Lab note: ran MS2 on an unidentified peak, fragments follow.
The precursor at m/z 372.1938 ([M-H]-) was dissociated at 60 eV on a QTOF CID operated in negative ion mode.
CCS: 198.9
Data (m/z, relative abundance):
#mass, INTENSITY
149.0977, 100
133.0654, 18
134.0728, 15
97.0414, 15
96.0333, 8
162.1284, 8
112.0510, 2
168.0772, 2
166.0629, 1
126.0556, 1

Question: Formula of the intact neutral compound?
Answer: C20H27N3O4
Question: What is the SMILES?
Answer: Cc1cc(NC(=O)CN(C)C(=O)C(C)Oc2ccc(C(C)(C)C)cc2)no1
